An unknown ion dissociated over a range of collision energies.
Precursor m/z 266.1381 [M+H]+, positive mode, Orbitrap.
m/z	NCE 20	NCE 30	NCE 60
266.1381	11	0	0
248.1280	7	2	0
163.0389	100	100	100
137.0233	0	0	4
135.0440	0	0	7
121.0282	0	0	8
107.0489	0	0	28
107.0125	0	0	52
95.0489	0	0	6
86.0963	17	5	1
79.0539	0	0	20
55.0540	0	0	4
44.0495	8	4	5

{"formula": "C14H19NO4", "smiles": "CC(O)CCN(C)C(=O)c1cccc2c1OCCO2"}
